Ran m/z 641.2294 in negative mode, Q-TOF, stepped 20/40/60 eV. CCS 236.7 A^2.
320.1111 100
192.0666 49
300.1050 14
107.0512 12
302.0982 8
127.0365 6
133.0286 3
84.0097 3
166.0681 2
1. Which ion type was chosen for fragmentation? [2M-H]-
2. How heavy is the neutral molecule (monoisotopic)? 321.1176
3. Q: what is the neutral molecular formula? C17H17F2NO3
4. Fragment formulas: 192.0666 C10H10NO3-; 127.0365 C7H5F2-
5. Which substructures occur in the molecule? amide, phenol, alcohol, benzene ring, aryl fluoride
6. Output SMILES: C(C(=O)NCC(O)Cc1ccc(F)cc1F)c1cccc(O)c1
